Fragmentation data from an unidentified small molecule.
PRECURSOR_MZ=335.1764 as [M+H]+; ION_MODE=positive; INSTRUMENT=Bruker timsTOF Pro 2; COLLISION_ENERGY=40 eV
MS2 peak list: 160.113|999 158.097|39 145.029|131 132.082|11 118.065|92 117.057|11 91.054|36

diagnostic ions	91.054 = benzyl/tropylium
formula	C21H22N2O2
rdbe	12
smiles	CN(Cc1ccccc1N1CCCC1)C(=O)c1cc2ccccc2o1
name	N-methyl-N-{[2-(pyrrolidin-1-yl)phenyl]methyl}-1-benzofuran-2-carboxamide
